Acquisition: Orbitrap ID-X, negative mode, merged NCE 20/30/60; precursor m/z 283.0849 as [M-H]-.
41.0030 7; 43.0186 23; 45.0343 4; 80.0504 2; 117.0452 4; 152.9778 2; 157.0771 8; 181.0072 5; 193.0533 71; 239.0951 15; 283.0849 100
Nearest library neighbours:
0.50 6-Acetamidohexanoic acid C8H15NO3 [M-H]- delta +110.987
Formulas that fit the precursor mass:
C11H13FN4O4 (+0.3 ppm), C9H15F3N4OS (+1.1 ppm), C11H19ClF2N2S (-1.3 ppm), C13H17ClN2O3 (-2.1 ppm), C10H20O7S (-2.8 ppm); 13 CHNOPSFCl formulas within 5 ppm
Deduce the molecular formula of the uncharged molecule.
C13H17ClN2O3
Top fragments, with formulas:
239.0951 C12H16ClN2O-, 193.0533 C10H10ClN2-, 43.0186 C2H3O-
Functional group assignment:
carboxylic acid, pyridine, piperidine, aryl chloride
Structure, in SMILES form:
CCOC1CCCN(c2ncc(C(=O)O)cc2Cl)C1
